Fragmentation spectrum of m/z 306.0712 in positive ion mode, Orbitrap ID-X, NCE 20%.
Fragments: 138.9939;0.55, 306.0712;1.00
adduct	[M+H]+
formula	C16H16ClNOS
smiles	O=C(c1ccccc1Cl)N1CCC(c2ccsc2)CC1
